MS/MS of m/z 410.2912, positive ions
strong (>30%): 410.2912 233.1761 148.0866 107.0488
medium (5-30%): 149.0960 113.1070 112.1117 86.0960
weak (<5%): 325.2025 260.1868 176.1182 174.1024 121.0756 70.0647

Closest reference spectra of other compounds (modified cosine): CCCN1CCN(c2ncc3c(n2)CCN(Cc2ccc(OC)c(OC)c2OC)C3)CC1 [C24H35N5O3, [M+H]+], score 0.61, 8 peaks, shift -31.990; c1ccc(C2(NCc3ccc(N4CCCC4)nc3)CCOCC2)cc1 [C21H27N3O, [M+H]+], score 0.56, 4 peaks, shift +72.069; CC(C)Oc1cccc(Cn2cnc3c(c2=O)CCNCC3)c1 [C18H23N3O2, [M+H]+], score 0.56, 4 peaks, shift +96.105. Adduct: [M+H]+. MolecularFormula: C24H35N5O. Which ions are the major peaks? 233.1761 C13H21N4+; 148.0866 C8H10N3+; 107.0488 C7H7O+. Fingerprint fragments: 107.0488 = hydroxybenzyl. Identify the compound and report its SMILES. CCCN1CCN(c2ncc3c(n2)CCN(Cc2ccc(OC(C)C)cc2)C3)CC1. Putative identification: 1-(6-{[4-(PROPAN-2-YLOXY)PHENYL]METHYL}-5H,6H,7H,8H-PYRIDO[4,3-D]PYRIMIDIN-2-YL)-4-PROPYLPIPERAZINE. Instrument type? Orbitrap ID-X. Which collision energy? NCE 20/30/60 merged.
